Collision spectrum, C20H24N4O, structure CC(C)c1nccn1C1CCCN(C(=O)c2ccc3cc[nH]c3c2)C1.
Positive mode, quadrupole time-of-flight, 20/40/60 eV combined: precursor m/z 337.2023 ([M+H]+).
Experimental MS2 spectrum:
89.040 : 3, 116.050 : 34, 144.045 : 100, 227.119 : 15, 337.203 : 36
CCS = 187.1
